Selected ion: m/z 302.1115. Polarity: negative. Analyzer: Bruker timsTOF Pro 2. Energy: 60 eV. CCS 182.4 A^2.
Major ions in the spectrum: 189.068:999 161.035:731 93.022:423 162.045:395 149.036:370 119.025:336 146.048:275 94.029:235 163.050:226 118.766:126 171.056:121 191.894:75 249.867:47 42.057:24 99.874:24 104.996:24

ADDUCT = [M-H]-
NEUTRAL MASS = 303.1195
FORMULA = C13H16F3N3O2
SMILES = O=C(c1cncc(O)c1)N1CCCN(CC(F)(F)F)CC1
